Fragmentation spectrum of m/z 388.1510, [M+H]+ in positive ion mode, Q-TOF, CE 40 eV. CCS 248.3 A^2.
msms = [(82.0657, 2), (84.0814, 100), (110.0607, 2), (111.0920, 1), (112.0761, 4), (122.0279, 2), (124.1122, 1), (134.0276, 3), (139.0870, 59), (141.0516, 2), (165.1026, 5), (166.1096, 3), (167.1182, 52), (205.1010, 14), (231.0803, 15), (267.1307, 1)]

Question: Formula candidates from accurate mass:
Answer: C17H23F2N3O3S (+2.3 ppm), C11H25N5O8S (+3.5 ppm), C11H23ClF5N5O2 (-6.0 ppm), C14H27F2N3O3S2 (-6.4 ppm); 107 CHNOPSFCl formulas within 10 ppm
Question: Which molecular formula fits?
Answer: C17H23F2N3O3S
Question: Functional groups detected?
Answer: sulfonamide, urea, benzene ring, piperidine, aryl fluoride
Question: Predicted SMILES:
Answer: O=C(NCCc1cc(F)ccc1F)N1CCCC(N2CCCS2(=O)=O)C1
